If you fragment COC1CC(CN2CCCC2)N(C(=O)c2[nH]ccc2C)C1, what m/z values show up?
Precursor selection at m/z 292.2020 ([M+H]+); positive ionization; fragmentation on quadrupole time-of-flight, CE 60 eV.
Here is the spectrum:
-----
67.0423(9)
72.0813(7)
80.0500(48)
82.0657(92)
94.0658(16)
108.0447(100)
114.0918(59)
121.0764(21)
-----
